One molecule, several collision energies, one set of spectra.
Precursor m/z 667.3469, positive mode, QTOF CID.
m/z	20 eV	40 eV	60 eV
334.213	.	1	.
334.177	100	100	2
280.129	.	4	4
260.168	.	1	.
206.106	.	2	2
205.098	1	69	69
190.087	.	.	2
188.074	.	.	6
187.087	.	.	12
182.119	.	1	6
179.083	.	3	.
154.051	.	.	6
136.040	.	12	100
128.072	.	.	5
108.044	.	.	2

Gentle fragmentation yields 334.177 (C17H24N3O4+) as the main ion, while stronger fragmentation makes 136.040 (C7H6NO2+) the main ion.
adduct	[2M+H]+
fragments	334.177 C17H24N3O4+, 205.098 C11H13N2O2+, 187.087 C11H11N2O+, 136.040 C7H6NO2+
formula	C17H23N3O4
smiles	Cc1ccc(C(=O)NC2CC(N(CC(=O)O)CC3CC3)C2)c(=O)[nH]1
